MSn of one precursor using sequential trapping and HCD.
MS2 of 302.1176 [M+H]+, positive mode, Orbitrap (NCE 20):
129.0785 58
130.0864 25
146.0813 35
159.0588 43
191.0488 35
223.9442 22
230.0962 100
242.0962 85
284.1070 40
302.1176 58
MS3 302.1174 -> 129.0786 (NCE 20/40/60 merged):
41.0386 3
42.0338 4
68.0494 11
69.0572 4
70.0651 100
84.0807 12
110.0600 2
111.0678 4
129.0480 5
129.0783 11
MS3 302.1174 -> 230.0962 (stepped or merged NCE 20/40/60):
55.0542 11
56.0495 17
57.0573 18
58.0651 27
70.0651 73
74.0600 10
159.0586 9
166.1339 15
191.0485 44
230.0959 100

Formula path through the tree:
C12H20N3O4S+ -(C6H9N2O2S)-> C6H11NO2+
C12H20N3O4S+ -(C3H4O2)-> C9H16N3O2S+
Formula: C12H19N3O4S
Name: 3-[N-cyclopropyl-2-(propan-2-yl)-1H-imidazole-4-sulfonamido]propanoic acid
Smiles: CC(C)c1ncc(S(=O)(=O)N(CCC(=O)O)C2CC2)[nH]1
